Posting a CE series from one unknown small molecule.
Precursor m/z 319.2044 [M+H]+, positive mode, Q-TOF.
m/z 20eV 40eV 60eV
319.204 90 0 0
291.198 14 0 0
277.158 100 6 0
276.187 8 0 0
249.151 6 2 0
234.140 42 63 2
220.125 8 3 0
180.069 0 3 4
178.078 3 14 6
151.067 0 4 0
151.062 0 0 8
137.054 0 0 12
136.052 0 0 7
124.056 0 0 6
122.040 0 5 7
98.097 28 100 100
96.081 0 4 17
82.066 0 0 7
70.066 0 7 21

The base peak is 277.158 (C13H18FN6+) when the collision energy is low and 98.097 (C6H12N+) when it is high.
Which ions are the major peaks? 277.158 C13H18FN6+, 98.097 C6H12N+, 96.081 C6H10N+, 70.066 C4H8N+. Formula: C16H23FN6. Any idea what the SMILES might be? CC(C)n1nnnc1-c1ccc(NC2CCN(C)CC2)cc1F.
